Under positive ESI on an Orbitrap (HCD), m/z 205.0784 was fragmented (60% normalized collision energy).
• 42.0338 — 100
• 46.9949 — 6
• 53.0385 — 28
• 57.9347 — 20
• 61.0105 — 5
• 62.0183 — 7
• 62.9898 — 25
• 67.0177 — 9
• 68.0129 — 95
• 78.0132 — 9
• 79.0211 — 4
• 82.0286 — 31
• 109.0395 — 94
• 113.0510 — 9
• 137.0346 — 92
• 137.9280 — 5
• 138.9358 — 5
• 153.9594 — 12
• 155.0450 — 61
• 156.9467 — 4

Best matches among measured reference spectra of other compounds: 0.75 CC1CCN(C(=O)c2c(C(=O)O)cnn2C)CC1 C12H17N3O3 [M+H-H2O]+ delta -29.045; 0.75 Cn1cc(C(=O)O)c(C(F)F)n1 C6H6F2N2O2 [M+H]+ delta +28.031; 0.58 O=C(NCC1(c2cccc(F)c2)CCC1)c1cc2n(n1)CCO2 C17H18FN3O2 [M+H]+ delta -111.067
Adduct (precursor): [M+H]+
Neutral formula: C8H10F2N2O2
Candidate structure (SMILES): OC(=O)c1c(C)nn(CC)c1C(F)F
